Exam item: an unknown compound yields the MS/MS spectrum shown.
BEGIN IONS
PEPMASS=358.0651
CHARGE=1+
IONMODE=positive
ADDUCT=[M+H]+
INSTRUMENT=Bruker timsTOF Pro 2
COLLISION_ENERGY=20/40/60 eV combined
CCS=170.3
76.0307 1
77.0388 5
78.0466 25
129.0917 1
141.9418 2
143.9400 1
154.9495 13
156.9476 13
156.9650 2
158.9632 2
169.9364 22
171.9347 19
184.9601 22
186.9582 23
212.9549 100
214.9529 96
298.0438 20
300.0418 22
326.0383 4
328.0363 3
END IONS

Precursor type [M+H]+; M(neutral) = 358.0651 - 1.0073 = 357.0578 Da.
The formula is C15H20BrNO4 (+0.7 ppm, RDBE 6).
Assign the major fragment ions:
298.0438 C13H17BrNO2+, loss of C2H4O2
212.9549 C8H6BrO2+, loss of C7H15NO2
184.9601 C7H6BrO+, loss of C8H15NO3
169.9364 C6H3BrO+, loss of C9H18NO3
78.0466 C6H6+, loss of C9H15BrNO4
So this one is methyl 2-[(2-bromo-5-methoxyphenyl)formamido]-2-methylpentanoate, C15H20BrNO4, with SMILES CCCC(C)(NC(=O)c1cc(OC)ccc1Br)C(=O)OC.
